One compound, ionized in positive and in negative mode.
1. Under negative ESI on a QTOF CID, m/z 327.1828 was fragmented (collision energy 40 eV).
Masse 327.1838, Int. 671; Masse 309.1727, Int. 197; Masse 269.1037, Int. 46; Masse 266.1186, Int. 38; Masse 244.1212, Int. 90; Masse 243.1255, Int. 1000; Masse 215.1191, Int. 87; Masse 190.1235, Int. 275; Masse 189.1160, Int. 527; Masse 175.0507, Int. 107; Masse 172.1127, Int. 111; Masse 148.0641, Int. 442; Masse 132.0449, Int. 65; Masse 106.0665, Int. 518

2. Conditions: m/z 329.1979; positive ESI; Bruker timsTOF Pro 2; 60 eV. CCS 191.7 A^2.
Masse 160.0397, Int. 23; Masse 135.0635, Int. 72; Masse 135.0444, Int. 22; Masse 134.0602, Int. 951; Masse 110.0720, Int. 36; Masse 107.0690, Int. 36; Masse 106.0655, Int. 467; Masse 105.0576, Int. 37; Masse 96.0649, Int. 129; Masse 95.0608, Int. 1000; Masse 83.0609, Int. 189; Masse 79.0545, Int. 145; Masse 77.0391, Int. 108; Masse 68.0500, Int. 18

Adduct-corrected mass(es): 328.1901 from 327.1828 as [M-H]-, 328.1906 from 329.1979 as [M+H]+.
Anyone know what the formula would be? C18H24N4O2
Can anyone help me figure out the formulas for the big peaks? from the [M-H]- precursor, 309.1727 C18H21N4O-; 243.1255 C13H15N4O-; 190.1235 C12H16NO-; 148.0641 C8H8N2O-; 106.0665 C7H8N-
Give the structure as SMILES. Cc1cc(C(=O)NCc2cncn2C)ccc1NC(=O)CC(C)C
